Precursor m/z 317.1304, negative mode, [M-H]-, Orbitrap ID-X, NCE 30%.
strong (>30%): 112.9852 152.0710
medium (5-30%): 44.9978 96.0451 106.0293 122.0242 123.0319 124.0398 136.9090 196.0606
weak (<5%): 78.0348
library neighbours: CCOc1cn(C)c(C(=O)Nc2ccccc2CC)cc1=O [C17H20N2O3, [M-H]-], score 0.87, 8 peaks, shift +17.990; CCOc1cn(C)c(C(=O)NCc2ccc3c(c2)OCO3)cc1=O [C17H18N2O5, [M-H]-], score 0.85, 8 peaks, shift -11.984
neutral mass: 318.1380
formula: C17H19FN2O3
fragments: 152.0710 C8H10NO2-, 124.0398 C6H6NO2-, 106.0293 C6H4NO-
smiles: CCOc1cn(C)c(C(=O)NCCc2ccc(F)cc2)cc1=O
